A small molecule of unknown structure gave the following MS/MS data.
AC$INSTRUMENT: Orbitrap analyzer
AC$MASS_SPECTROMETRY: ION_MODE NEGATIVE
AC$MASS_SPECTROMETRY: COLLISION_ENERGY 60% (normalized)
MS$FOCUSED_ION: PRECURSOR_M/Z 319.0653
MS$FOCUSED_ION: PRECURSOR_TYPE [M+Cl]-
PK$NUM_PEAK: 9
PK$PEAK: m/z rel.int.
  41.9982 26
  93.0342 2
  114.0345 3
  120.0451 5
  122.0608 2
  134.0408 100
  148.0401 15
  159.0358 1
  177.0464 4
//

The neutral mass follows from [M+Cl]- as 319.0653 - 34.9694 = 284.0959 Da.
Mass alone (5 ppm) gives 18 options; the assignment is C16H13FN2O2, error -0.7 ppm, RDBE 11.
Product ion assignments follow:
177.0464 C9H6FN2O-, loss of C7H7ClO
148.0401 C8H6NO2-, loss of C8H7ClFN
134.0408 C8H5FN-, loss of C8H8ClNO2
120.0451 C7H6NO-, loss of C9H7ClFNO
114.0345 C8H4N-, loss of C8H9ClFNO2
41.9982 CNO-, loss of C15H13ClFNO; cyanate
Correct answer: O=C(NCc1cccc(O)c1)c1cc2cc(F)ccc2[nH]1 with formula C16H13FN2O2
